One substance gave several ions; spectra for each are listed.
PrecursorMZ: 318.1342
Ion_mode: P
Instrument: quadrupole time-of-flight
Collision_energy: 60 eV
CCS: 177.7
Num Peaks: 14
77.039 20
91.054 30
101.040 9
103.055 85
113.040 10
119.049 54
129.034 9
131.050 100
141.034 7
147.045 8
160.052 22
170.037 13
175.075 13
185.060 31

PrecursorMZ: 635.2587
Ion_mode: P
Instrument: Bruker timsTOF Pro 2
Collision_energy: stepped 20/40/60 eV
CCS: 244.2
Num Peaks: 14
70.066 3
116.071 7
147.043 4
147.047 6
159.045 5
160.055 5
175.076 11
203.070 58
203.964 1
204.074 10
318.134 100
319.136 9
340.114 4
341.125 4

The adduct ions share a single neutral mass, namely 317.1269 from 318.1342 as [M+H]+, 317.1257 from 635.2587 as [2M+H]+.
1. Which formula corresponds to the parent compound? C17H19NO5
2. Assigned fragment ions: from the [2M+H]+ precursor, 318.134 C17H20NO5+; 203.070 C12H11O3+; 175.076 C11H11O2+; 159.045 C10H7O2+; 116.071 C5H10NO2+
3. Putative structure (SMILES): O=C(O)C1CCCN1C(=O)C1CC1c1ccc2c(c1)OCCO2
